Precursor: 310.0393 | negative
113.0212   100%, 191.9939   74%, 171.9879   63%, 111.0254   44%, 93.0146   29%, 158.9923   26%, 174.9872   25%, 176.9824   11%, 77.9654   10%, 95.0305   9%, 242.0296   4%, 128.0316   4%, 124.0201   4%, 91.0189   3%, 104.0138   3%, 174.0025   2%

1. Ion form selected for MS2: [M-H]-
2. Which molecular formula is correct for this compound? C11H15F2NO3S2
3. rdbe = 4
4. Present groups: alcohol; sulfonamide; thioether; benzene ring; aryl fluoride
5. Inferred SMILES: CSCC(C)(O)CNS(=O)(=O)c1ccc(F)cc1F
6. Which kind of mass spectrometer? Bruker timsTOF Pro 2
7. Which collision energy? 40 eV
8. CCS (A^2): 163.1
